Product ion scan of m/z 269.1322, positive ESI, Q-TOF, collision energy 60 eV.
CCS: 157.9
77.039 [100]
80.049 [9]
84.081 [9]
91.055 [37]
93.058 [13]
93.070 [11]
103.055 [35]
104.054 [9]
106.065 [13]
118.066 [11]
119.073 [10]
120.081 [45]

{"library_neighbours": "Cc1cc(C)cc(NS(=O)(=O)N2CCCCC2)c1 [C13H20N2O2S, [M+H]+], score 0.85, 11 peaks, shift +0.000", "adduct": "[M+H]+", "formula": "C13H20N2O2S", "fragments": "120.081 C8H10N+; 106.065 C7H8N+; 103.055 C8H7+; 91.055 C7H7+; 77.039 C6H5+", "smiles": "Cc1cccc(NS(=O)(=O)N2CCCCC2)c1C"}
